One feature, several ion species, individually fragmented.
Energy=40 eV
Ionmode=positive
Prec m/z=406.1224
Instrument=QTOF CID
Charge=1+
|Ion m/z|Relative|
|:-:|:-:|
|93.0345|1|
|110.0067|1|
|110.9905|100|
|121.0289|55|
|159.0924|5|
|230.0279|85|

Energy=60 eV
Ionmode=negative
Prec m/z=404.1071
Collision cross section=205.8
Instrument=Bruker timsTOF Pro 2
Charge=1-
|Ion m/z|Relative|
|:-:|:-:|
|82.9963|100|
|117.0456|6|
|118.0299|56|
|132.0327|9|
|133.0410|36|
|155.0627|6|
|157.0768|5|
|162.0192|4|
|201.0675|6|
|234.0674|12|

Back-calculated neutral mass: 405.1151 from 406.1224 as [M+H]+, 405.1144 from 404.1071 as [M-H]-.
Question: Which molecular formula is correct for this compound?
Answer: C22H19N3O3S
Question: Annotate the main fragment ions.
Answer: from the [M+H]+ precursor, 230.0279 C12H8NO2S+, 159.0924 C10H11N2+, 110.9905 C5H3OS+
Question: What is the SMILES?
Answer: N(C(=O)c1ccc(NC(=O)c2cccs2)cc1)c1ccccc1N1CCCC1=O
